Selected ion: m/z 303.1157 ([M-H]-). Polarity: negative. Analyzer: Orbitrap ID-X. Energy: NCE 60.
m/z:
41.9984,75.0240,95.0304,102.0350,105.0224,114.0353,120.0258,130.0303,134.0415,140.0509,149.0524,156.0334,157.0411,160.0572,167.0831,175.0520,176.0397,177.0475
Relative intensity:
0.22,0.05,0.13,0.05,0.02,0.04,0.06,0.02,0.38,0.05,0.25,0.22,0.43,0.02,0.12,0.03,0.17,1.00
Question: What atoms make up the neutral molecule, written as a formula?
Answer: C16H17FN2O3
Question: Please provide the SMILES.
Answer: CC1CC(C(=O)Nc2nc(-c3ccccc3F)co2)CCO1
